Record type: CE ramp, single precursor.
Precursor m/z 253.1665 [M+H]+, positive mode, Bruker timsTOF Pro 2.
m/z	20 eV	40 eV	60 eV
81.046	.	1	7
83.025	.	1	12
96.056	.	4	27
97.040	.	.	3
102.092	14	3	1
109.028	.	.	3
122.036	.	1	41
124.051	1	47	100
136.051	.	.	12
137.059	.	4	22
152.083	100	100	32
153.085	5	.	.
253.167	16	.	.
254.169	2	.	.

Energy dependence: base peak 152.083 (C7H10N3O+) at low CE -> 124.051 (C5H6N3O+) at high CE.
Fragments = 152.083 C7H10N3O+; 136.051 C6H6N3O+; 124.051 C5H6N3O+; 122.036 C5H4N3O+; 102.092 C5H12NO+; 96.056 C4H6N3+; 83.025 C3H3N2O+
Formula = C12H20N4O2
Smiles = CCc1cc(NC(=O)N2CCC(CO)C2)n(C)n1
